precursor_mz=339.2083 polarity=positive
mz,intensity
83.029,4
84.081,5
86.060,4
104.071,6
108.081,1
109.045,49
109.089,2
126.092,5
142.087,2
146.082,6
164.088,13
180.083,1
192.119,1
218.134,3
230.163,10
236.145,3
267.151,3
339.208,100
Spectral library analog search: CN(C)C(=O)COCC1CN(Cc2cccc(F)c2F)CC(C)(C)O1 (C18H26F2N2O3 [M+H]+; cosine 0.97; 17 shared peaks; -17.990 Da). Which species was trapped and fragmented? [M+H]+. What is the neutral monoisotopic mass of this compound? 338.2006. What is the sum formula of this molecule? C18H27FN2O3. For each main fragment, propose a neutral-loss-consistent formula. 230.163 C11H22N2O3+, 164.088 C10H11FN+, 109.045 C7H6F+. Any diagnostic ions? 109.045 = fluorobenzyl. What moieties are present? amide; tertiary amine; benzene ring; morpholine; aryl fluoride. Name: 2-({4-[(3-fluorophenyl)methyl]-6,6-dimethylmorpholin-2-yl}methoxy)-N,N-dimethylacetamide. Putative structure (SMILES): CN(C)C(=O)COCC1CN(Cc2cccc(F)c2)CC(C)(C)O1. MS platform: Bruker timsTOF Pro 2. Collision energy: 20/40/60 eV combined. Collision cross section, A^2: 180.5.
